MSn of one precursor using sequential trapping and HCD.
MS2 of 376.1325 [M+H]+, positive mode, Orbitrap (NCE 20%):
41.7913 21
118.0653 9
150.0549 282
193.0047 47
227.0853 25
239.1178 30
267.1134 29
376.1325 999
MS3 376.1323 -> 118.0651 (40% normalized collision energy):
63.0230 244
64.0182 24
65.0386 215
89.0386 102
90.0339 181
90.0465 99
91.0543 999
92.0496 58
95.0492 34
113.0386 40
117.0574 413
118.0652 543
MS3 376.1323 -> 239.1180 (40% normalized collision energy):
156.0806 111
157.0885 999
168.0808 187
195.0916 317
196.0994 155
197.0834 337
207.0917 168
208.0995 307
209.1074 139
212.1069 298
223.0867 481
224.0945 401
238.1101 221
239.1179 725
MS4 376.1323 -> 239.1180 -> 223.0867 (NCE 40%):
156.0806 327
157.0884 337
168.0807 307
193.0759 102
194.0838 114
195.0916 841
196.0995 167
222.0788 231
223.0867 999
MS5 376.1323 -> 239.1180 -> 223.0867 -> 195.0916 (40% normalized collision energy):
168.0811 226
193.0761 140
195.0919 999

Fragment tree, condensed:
C18H22N3O4S+ -(C10H14N2O4S)-> C8H8N+
C18H22N3O4S+ -(C3H7NO3S)-> C15H15N2O+ -(CH4)-> C14H11N2O+ -(CO)-> C13H11N2+
Formula: C18H21N3O4S
Smiles: CCNS(=O)(=O)c1ccc2c(c1)N(C(=O)Cc1ccc(OC)cn1)CC2
